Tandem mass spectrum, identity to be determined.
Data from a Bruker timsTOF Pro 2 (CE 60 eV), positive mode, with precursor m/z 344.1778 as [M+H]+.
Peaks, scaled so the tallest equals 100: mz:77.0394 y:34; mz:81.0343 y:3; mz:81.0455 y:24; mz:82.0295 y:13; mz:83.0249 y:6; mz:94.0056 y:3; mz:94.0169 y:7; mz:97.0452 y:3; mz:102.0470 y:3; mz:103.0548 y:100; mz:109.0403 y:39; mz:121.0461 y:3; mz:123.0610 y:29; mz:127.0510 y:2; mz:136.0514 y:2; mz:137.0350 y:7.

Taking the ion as [M+H]+, the neutral mass is 344.1778 - 1.0073 = 343.1705 Da.
Formula: C19H22FN3O2, +2.7 ppm, RDBE 10 (one of 44 candidates at 10 ppm).
Fragment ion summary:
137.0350 C6H5N2O2+, loss of C13H18FN
123.0610 C8H8F+, loss of C11H15N3O2
103.0548 C8H7+, loss of C11H16FN3O2
97.0452 C6H6F+, loss of C13H17N3O2
Suggested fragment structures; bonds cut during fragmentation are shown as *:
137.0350 *C(=O)c1ccc(OC)nn1
123.0610 *CCc1cccc(F)c1
103.0548 *CCc1cccc(*)c1
97.0452 *c1cccc(F)c1
The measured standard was N-cyclopentyl-N-[2-(3-fluorophenyl)ethyl]-6-methoxypyridazine-3-carboxamide (C19H22FN3O2), SMILES COc1ccc(C(=O)N(CCc2cccc(F)c2)C2CCCC2)nn1.
